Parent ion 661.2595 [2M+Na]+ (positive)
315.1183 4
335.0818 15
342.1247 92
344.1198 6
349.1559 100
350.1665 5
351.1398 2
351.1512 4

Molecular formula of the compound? C16H21N3O2S. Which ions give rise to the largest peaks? 342.1247 C16H21N3NaO2S+. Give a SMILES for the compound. N(C(=O)CCc1cccs1)C1(c2noc(C)n2)CCCCC1. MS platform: Bruker timsTOF Pro 2. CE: stepped 20/40/60 eV. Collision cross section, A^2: 253.4.
